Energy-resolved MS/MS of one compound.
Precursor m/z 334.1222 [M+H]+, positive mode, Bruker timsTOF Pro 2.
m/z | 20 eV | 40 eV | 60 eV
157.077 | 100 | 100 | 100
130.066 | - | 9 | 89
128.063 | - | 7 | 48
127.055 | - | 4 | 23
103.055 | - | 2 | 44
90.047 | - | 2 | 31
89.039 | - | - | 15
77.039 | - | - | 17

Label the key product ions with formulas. 157.077 C10H9N2+; 90.047 C7H6+; 89.039 C7H5+; 77.039 C6H5+. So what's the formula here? C16H19N3O3S. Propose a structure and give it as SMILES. CC(C(=O)NC1CC1)S(=O)(=O)Cc1ccc(-n2cccn2)cc1.
